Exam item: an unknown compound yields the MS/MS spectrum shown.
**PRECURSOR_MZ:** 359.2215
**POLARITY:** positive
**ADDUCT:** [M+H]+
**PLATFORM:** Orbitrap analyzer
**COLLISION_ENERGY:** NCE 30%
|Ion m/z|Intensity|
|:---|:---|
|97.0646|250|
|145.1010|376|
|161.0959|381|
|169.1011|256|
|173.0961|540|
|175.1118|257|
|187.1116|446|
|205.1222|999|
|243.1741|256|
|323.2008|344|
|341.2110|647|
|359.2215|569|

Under [M+H]+, neutral M equals 359.2215 - 1.0073 = 358.2142 Da.
Tolerance 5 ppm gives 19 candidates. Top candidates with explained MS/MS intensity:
C22H30O4 -0.5 ppm, 93%
C12H28F2N6O4 +0.6 ppm, 55%
C16H31N4O3P +2.4 ppm, 53%
C15H30N6O2S -2.4 ppm, 68%
Looks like C22H30O4 is the answer: fragments fit, -0.5 ppm, RDBE 8.
The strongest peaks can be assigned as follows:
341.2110 C22H29O3+, loss of water (H2O)
323.2008 C22H27O2+, loss of two waters (H4O2)
205.1222 C13H17O2+, loss of C9H14O2
187.1116 C13H15O+, loss of C9H16O3
173.0961 C12H13O+, loss of C10H18O3
161.0959 C11H13O+, loss of C11H18O3
145.1010 C11H13+, loss of C11H18O4
Best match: Canrenoic acid (C22H30O4), SMILES CC12CCC(=O)C=C1C=CC1C2CCC2(C)C1CCC2(O)CCC(=O)O
Into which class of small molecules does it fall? Steroids and steroid derivatives / Androstane steroids
